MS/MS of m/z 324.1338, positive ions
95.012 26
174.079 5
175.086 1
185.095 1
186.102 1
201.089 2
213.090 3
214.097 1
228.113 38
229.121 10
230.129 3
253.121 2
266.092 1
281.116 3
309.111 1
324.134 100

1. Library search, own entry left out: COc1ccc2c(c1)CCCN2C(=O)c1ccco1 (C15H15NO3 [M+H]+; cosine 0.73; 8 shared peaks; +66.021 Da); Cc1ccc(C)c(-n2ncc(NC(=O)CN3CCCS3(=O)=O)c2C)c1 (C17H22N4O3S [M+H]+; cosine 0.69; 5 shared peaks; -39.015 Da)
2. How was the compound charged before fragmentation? [M+H]+
3. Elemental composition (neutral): C18H17N3O3
4. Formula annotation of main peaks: 230.129 C13H16N3O+, 228.113 C13H14N3O+, 213.090 C12H11N3O+, 174.079 C10H10N2O+, 95.012 C5H3O2+
5. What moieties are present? amide; methoxy; benzene ring; furan; imidazole
6. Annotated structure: COc1cccc(-c2cn3c(n2)N(C(=O)c2ccco2)CCC3)c1
7. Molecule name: 8-(FURAN-2-CARBONYL)-2-(3-METHOXYPHENYL)-5H,6H,7H,8H-IMIDAZO[1,2-A]PYRIMIDINE
8. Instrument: Orbitrap ID-X
9. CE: stepped or merged NCE 20/60
